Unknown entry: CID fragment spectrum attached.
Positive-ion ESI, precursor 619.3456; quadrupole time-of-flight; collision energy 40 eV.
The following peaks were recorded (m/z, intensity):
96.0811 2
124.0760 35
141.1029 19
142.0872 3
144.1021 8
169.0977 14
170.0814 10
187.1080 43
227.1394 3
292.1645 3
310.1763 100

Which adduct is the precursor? [2M+H]+
Mass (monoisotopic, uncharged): 309.1689
Which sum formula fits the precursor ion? C30H47N6O8+
Peak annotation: 310.1763 C15H24N3O4+; 292.1645 C15H22N3O3+; 187.1080 C8H15N2O3+; 170.0814 C8H12NO3+; 169.0977 C8H13N2O2+; 144.1021 C7H14NO2+; 141.1029 C7H13N2O+; 124.0760 C7H10NO+
Ion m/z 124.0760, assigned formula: C7H10NO+
What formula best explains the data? C15H23N3O4
What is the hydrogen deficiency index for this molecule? 6
Can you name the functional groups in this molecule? carboxylic acid; lactam; urea; piperidine
What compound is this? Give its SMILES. CC1CC(C(=O)O)CN(C(=O)NC2CC(=O)N(C3CC3)C2)C1
